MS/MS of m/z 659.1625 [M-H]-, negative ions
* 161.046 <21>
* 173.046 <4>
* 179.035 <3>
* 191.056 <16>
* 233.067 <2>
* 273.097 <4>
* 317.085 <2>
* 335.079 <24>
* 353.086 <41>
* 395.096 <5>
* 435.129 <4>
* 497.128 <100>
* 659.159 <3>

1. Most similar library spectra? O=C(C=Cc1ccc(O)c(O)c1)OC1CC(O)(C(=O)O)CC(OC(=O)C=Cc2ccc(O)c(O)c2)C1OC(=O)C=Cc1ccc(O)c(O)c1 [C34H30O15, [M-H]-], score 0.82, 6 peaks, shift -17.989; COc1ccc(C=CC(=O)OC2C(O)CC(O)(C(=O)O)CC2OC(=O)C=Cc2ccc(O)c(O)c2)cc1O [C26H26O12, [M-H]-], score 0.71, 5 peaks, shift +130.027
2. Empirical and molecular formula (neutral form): C31H32O16
3. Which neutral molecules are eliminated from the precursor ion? C9H6O3 (a caffeoyl unit) to 497.128
4. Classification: Organic acids and derivatives > Carboxylic acids and derivatives > Pentacarboxylic acids and derivatives
5. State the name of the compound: 4-O-(4-Carboxy-3-hydroxy-3-methylbutanoyl)-3,5-di-O-caffeoylquinic acid
6. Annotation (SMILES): C(=O)(O)C1(O)CC(OC(=O)C=Cc2ccc(O)c(O)c2)C(OC(=O)CC(C)(O)CC(=O)O)C(OC(=O)C=Cc2ccc(O)c(O)c2)C1
7. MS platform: Orbitrap ID-X
8. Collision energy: NCE 20%
